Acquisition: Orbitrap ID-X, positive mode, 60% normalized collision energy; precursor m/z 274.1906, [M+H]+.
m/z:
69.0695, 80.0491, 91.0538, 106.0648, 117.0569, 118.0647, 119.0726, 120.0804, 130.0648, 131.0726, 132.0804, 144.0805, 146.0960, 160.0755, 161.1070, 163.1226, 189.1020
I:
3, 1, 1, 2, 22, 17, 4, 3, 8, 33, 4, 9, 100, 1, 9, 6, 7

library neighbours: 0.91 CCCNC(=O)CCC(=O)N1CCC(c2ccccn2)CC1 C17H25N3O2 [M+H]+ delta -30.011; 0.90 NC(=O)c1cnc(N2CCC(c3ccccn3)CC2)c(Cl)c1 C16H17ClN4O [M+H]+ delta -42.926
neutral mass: 273.1841
candidate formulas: C11H23F4N3 (+1.9 ppm), C9H20FN9 (+2.8 ppm), C16H23N3O (-2.9 ppm)
formula: C16H23N3O
fragments: 161.1070 C10H13N2+, 146.0960 C10H12N+, 131.0726 C9H9N+, 118.0647 C8H8N+, 117.0569 C8H7N+
smiles: O=C(NC1CCCC1)N1CCC(c2ccccn2)CC1
